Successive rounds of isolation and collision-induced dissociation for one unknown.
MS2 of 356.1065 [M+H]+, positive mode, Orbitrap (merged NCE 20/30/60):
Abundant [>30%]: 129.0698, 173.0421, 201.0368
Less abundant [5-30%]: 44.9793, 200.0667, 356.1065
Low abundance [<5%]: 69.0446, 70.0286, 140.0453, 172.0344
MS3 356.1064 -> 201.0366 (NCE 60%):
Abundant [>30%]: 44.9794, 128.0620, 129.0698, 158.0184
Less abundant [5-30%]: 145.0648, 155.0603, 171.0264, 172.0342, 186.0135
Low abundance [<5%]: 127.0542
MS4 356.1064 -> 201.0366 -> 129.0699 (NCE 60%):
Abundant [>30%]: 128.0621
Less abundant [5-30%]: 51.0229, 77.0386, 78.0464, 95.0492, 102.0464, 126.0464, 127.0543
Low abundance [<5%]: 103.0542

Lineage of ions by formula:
C18H18N3O3S+ -(C6H9N3O2)-> C12H9OS+
Question: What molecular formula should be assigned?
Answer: C18H17N3O3S
Question: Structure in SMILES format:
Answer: Cc1ccc(-c2ccsc2C(=O)N2CCN3C(=O)NC(=O)C3C2)cc1
